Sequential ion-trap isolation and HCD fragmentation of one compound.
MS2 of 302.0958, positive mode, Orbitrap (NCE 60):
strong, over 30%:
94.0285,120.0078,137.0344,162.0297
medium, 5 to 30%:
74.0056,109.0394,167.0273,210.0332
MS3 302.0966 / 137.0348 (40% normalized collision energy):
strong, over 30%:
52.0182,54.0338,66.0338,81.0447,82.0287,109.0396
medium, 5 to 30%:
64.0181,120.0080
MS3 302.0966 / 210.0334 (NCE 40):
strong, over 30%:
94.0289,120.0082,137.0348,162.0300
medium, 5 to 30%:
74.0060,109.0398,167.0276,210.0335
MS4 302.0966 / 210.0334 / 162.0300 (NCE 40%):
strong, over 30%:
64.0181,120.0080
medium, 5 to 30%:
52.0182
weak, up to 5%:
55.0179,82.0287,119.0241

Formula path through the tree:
C15H16N3O2S+, minus C7H8 gives C8H8N3O2S+, minus CH4S gives C7H4N3O2+
Q: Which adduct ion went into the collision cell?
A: [M+H]+
Q: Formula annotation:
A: C15H15N3O2S
Q: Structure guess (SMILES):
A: c12c([nH]c(SC)nc1=O)NC(=O)CC2c1ccc(C)cc1
